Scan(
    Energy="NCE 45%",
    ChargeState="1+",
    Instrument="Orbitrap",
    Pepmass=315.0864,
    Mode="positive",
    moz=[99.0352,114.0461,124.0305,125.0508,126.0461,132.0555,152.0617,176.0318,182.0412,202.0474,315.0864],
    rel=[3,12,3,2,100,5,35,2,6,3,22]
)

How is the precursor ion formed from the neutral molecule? [M+H]+
What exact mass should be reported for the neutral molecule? 314.0791
Formulas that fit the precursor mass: C13H10F4N4O (+0.2 ppm), C11H15FN6S2 (+2.4 ppm), C18H15FO2S (+4.6 ppm); 34 CHNOPSFCl formulas within 5 ppm
Which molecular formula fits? C13H10F4N4O
Note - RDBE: 9
Annotated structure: Fc1cncnc1N1CC(Oc2ccnc(C(F)(F)F)c2)C1
